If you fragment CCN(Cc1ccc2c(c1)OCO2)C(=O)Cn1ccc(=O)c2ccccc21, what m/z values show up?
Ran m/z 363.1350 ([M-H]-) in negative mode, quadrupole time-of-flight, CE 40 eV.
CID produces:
> 30 %	144.045
5–30 %	158.060, 184.038
